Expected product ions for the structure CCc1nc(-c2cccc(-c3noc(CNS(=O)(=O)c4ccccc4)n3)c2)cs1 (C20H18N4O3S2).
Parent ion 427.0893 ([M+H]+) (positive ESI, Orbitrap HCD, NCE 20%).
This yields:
```
    141.0004, 4 = C6H5O2S+
    170.0271, 7 = C7H8NO2S+
    230.0748, 39 = C12H12N3S+
    285.0808, 3 = C14H13N4OS+
    286.0886, 37
    427.0890, 100 = C20H19N4O3S2+
```
